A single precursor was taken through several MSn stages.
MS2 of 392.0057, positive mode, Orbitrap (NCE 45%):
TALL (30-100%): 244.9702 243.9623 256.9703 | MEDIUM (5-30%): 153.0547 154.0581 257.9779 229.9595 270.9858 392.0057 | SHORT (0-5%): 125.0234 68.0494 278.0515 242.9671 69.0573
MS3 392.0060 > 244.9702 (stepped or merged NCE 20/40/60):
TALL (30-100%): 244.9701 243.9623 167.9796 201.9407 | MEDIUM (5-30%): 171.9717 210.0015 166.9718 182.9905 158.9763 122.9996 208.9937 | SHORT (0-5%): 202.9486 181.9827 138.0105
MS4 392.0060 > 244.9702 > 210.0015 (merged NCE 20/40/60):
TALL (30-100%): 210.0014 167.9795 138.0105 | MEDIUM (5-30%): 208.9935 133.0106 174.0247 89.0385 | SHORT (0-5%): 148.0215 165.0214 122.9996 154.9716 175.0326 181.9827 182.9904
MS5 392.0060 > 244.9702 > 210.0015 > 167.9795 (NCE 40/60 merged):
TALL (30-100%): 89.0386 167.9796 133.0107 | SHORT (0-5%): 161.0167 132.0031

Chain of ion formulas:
C14H16Cl2N3O2S2+ -(C5H9NO2S)-> C9H7Cl2N2S+ -(Cl)-> C9H7ClN2S+ -(CH2N2)-> C8H5ClS+
Adduct	[M+H]+
Formula	C14H15Cl2N3O2S2
Smiles	CS(=O)(=O)N1CCN(c2nc(-c3ccc(Cl)cc3Cl)cs2)CC1
